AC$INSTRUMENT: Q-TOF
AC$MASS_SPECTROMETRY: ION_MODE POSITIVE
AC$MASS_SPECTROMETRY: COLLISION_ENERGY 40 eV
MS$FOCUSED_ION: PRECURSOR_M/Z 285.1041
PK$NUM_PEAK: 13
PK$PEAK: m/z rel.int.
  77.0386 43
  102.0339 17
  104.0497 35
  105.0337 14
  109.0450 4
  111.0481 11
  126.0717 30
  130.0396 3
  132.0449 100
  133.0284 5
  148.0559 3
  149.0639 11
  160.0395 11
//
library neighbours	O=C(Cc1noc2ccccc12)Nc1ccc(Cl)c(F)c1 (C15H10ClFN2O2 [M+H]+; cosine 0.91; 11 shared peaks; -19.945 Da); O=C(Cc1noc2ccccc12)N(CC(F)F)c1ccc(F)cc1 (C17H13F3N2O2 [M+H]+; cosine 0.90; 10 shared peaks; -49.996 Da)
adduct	[M+H]+
formula	C16H13FN2O2
fragments	132.0449 C8H6NO+, 126.0717 C7H9FN+, 104.0497 C7H6N+, 102.0339 C7H4N+, 77.0386 C6H5+
groups	amide, benzene ring, aryl fluoride
smiles	O=C(Cc1noc2ccccc12)Nc1ccc(C)c(F)c1
